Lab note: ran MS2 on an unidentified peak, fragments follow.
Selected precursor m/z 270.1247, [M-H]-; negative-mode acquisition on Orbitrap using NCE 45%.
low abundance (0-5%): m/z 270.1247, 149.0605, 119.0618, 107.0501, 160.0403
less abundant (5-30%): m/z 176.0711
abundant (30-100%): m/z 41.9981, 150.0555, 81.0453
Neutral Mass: 271.1321
Precursor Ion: C15H16N3O2-
Fragments: 150.0555 C8H8NO2-; 81.0453 C4H5N2-; 41.9981 CNO-
Diagnostic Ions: 41.9981 = cyanate
Formula: C15H17N3O2
Rdbe: 9
Groups: amide, methoxy, benzene ring, imidazole
Smiles: COc1cccc(C(=O)NC2CCc3nc[nH]c3C2)c1
